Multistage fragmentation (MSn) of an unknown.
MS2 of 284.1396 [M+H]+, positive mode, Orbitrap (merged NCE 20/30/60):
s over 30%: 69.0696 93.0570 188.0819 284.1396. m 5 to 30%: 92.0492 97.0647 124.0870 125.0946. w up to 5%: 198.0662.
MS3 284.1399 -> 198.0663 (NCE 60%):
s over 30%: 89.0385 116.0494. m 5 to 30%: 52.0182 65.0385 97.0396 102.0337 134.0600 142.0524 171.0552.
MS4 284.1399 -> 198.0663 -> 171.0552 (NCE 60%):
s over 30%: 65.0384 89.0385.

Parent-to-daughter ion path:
C16H18N3O2+ -(C5H10O)-> C11H8N3O+ -(CHN)-> C10H7N2O+
1. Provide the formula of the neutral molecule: C16H17N3O2
2. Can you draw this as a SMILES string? O=C(Nc1ccc(Oc2cnccn2)cc1)C1CCCC1
